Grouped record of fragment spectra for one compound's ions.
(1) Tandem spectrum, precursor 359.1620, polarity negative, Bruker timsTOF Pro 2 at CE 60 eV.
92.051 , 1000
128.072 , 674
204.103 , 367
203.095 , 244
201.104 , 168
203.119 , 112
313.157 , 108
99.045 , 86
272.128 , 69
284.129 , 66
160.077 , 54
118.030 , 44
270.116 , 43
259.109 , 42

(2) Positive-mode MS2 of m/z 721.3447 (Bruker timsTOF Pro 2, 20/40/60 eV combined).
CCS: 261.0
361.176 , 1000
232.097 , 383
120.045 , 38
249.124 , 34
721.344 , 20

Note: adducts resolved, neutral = 360.1693 from 359.1620 as [M-H]-, 360.1687 from 721.3447 as [2M+H]+.
- What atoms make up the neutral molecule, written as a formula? C19H24N2O5
- What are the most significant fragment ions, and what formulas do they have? from the [M-H]- precursor, 204.103 C12H14NO2-; 203.119 C12H15N2O-; 201.104 C12H13N2O-; 128.072 C6H10NO2-; 92.051 C6H6N-
- Compound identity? 1-[4-(oxane-3-amido)benzoyl]piperidine-4-carboxylic acid
- Top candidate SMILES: O=C(O)C1CCN(C(=O)c2ccc(NC(=O)C3CCCOC3)cc2)CC1
